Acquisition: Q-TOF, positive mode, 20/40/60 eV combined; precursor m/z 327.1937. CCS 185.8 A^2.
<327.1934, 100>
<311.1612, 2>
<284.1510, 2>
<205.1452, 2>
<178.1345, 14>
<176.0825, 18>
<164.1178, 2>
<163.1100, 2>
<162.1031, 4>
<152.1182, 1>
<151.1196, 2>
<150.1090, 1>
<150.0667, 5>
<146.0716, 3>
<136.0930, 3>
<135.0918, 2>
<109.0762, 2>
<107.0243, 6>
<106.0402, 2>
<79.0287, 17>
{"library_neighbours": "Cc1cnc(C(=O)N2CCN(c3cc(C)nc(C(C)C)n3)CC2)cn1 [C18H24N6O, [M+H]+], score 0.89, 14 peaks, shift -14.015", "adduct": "[M+H]+", "neutral_mass": "326.1855", "formula": "C17H22N6O", "fragments": "178.1345 C10H16N3+; 176.0825 C9H10N3O+; 162.1031 C9H12N3+; 150.0667 C7H8N3O+; 107.0243 C5H3N2O+; 79.0287 C4H3N2+", "name": "4-methyl-2-(propan-2-yl)-6-[4-(pyrazine-2-carbonyl)piperazin-1-yl]pyrimidine", "smiles": "Cc1cc(N2CCN(C(=O)c3cnccn3)CC2)nc(C(C)C)n1"}
